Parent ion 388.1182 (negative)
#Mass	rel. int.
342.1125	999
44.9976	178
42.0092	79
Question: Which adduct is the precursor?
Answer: [M+HCOO]-
Question: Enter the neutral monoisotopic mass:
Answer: 343.1200
Question: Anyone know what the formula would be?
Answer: C17H18ClN5O
Question: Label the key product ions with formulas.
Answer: 342.1125 C17H17ClN5O-
Question: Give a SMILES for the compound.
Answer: CCn1nnnc1NCc1cc(Cl)ccc1OCc1ccccc1
Question: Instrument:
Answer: Orbitrap ID-X
Question: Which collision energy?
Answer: 15% (normalized)
